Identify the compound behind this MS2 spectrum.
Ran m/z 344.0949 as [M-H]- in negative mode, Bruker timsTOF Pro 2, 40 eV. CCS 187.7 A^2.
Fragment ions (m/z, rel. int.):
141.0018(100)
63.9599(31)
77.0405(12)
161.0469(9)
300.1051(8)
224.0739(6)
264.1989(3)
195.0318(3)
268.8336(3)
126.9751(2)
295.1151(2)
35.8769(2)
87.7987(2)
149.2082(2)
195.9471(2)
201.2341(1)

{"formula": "C18H19NO4S", "smiles": "O=C(O)C1(c2ccccc2)CCN(S(=O)(=O)c2ccccc2)CC1", "name": "1-(benzenesulfonyl)-4-phenylpiperidine-4-carboxylic acid"}
